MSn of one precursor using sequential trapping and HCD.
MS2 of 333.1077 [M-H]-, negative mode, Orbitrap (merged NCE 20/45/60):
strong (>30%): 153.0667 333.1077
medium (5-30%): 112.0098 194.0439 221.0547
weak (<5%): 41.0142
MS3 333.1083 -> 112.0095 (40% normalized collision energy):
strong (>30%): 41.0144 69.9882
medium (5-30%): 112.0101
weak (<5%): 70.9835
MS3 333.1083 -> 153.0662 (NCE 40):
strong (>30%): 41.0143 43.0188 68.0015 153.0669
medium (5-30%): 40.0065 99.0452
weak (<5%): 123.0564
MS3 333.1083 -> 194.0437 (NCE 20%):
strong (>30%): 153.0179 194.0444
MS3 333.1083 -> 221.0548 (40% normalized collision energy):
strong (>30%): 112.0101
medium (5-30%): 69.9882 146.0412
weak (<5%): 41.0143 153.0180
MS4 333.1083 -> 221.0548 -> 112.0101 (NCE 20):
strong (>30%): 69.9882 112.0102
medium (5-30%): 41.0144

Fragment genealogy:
C17H18FN2O2S- -(C13H14FO2)-> C4H4N2S-
C17H18FN2O2S- -(C7H9NO2)-> C10H9FNS-
C17H18FN2O2S- -(C6H8O2)-> C11H10FN2S- -(C7H6F)-> C4H4N2S-
Q: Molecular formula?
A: C17H19FN2O2S
Q: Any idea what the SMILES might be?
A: Cc1nc(NC(=O)C2CCCOC2)sc1Cc1ccc(F)cc1
